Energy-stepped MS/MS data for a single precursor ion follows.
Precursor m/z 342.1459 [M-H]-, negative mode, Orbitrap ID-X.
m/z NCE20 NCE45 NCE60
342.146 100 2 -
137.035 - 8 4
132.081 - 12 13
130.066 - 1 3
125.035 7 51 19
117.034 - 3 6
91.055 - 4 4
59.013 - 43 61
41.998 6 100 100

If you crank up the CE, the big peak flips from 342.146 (C18H20N3O4-) to 41.998 (CNO-).
fragments: 132.081 C9H10N-, 125.035 C5H5N2O2-, 41.998 CNO-
formula: C18H21N3O4
smiles: Cc1[nH]c(=O)[nH]c(=O)c1CCC(=O)N1CCOCC1c1ccccc1
